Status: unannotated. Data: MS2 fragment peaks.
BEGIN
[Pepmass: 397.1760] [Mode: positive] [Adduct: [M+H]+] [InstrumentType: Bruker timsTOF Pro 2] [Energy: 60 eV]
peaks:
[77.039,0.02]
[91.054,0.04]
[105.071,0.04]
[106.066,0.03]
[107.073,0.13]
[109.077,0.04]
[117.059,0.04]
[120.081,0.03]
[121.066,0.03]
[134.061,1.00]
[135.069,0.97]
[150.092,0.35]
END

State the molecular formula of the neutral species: C22H24N2O5
Suggested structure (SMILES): COc1ccc(C)cc1N1CC(C(=O)N2CCOc3cc(O)ccc3C2)CC1=O
What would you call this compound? 4-(8-hydroxy-2,3,4,5-tetrahydro-1,4-benzoxazepine-4-carbonyl)-1-(2-methoxy-5-methylphenyl)pyrrolidin-2-one
